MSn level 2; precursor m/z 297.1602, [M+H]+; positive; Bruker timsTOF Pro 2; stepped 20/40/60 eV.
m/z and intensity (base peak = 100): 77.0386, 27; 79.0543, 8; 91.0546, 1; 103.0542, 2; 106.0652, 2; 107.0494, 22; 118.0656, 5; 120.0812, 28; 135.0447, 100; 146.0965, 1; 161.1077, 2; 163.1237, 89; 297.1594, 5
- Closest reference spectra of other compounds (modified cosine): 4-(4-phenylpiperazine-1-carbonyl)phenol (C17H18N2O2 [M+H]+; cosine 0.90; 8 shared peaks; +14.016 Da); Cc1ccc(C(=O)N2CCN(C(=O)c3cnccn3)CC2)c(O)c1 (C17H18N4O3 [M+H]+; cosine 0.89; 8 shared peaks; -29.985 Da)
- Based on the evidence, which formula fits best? C18H20N2O2
- Formula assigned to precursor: C18H21N2O2+
- How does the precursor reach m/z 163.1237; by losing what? C8H6O2
- Key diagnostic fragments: 77.0386 = phenyl
- Which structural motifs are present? amide, phenol, aniline nitrogen, benzene ring, piperazine
- Inferred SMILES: Cc1ccc(O)c(C(=O)N2CCN(c3ccccc3)CC2)c1
